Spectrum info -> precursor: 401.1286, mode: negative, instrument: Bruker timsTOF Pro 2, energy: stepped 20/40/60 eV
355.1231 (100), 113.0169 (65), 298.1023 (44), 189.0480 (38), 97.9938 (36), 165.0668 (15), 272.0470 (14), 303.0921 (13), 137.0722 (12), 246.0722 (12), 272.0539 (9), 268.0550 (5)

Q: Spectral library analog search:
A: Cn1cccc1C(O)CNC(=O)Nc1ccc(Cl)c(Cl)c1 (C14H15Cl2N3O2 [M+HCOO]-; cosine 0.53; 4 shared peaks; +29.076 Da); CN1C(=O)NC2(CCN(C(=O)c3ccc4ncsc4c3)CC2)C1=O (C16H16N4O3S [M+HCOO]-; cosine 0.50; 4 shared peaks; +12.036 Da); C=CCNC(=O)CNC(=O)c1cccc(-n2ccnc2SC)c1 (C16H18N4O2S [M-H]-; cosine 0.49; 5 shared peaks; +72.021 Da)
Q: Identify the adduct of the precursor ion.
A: [M+HCOO]-
Q: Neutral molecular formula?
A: C18H20N4O2S
Q: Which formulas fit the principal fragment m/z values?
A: 355.1231 C18H19N4O2S-; 298.1023 C16H16N3OS-; 113.0169 C4H5N2S-
Q: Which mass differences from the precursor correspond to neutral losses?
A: CH2O2 (formic acid from the adduct) to 355.1231
Q: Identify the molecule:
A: 2-[N-(but-2-yn-1-yl)-1-{3-[2-(methylsulfanyl)-1H-imidazol-1-yl]phenyl}formamido]-N-methylacetamide
Q: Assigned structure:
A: CC#CCN(CC(=O)NC)C(=O)c1cccc(-n2ccnc2SC)c1
